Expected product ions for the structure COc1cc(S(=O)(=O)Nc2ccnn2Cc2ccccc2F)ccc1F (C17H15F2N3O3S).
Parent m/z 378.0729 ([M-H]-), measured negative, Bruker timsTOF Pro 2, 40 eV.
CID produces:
{110.017 / 63; 125.041 / 49 = C7H6FO-; 168.056 / 66 = C10H6N3-; 170.072 / 16 = C10H8N3-; 173.979 / 10; 174.986 / 18 = C6H4FO3S-; 177.047 / 13; 188.062 / 15 = C10H7FN3-; 189.002 / 100; 190.042 / 14; 204.057 / 15; 205.065 / 19; 213.985 / 77; 229.008 / 44; 268.019 / 73; 278.073 / 11; 298.079 / 10; 362.041 / 60 = C16H10F2N3O3S-; 363.048 / 35 = C16H11F2N3O3S-; 378.072 / 27 = C17H14F2N3O3S-}
